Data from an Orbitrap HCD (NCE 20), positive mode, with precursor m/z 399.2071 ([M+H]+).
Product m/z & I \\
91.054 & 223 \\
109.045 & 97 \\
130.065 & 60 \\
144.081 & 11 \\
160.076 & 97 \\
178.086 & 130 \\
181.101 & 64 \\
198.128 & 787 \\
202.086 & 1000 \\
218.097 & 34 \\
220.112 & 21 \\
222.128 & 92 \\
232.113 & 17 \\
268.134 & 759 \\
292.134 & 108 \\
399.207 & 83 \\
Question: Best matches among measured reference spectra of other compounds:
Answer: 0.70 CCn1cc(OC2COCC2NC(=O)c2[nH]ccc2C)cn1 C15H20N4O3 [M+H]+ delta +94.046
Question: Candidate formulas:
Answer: C26H26N2O2 (+1.0 ppm), C18H30N4O4S (+2.6 ppm), C21H26F4N2O (+4.3 ppm); 42 CHNOPSFCl formulas within 5 ppm
Question: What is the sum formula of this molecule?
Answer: C26H26N2O2
Question: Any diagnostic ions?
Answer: 130.065 = indolylmethyl (quinolinium); 91.054 = benzyl/tropylium
Question: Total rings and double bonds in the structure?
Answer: 15
Question: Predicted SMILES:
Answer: COC(=O)C(Cc1c[nH]c2ccccc12)N(Cc1ccccc1)Cc1ccccc1
Question: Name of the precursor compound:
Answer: TRPM8 antagonist 2
